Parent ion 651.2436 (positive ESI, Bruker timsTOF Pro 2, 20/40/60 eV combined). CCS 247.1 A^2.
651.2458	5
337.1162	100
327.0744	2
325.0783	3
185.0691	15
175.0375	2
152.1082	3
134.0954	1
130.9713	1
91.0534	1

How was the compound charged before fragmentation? [2M+Na]+. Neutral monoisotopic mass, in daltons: 314.1267. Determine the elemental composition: C17H18N2O4. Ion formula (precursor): C34H36N4NaO8+. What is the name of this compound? 6-[(5-cyano-2-ethoxyphenyl)carbamoyl]cyclohex-3-ene-1-carboxylic acid. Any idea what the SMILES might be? CCOc1ccc(C#N)cc1NC(=O)C1CC=CCC1C(=O)O.
